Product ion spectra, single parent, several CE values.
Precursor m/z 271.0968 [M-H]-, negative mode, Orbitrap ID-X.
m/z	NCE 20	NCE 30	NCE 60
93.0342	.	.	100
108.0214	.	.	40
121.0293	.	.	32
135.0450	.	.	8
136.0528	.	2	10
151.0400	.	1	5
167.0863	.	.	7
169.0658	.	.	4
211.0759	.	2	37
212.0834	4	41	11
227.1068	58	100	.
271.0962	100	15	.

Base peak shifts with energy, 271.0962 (C16H15O4-) first, then 93.0342 (C6H5O-) at the top of the ramp.
{"fragments": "227.1068 C15H15O2-, 212.0834 C14H12O2-, 211.0759 C14H11O2-, 136.0528 C8H8O2-, 121.0293 C7H5O2-, 108.0214 C6H4O2-, 93.0342 C6H5O-", "formula": "C16H16O4", "smiles": "COc1cc(O)c(C(=O)O)c(CCc2ccccc2)c1"}
